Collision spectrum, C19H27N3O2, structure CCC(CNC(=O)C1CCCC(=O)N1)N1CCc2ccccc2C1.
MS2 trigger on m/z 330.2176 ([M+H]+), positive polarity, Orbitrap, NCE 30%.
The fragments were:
72.0807	10
98.0600	24
100.0756	49
134.0965	33
143.0815	13
188.1434	2
197.1286	100
330.2178	16
